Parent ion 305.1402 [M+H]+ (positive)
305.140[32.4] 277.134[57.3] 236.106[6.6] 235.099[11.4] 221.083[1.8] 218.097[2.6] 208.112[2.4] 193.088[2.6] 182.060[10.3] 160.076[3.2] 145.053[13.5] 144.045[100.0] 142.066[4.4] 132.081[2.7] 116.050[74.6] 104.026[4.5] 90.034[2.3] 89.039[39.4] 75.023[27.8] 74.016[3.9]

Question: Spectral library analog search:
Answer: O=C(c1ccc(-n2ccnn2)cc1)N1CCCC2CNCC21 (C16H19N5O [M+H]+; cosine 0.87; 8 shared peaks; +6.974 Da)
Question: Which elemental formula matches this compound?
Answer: C18H16N4O
Question: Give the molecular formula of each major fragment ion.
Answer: 144.045 C9H6NO+; 116.050 C8H6N+; 89.039 C7H5+
Question: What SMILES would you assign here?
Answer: Cc1cccc2c1CCN2C(=O)c1cccc(-n2ccnn2)c1
Question: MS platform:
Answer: Bruker timsTOF Pro 2
Question: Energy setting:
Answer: stepped 20/40/60 eV
Question: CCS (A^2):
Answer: 175.6
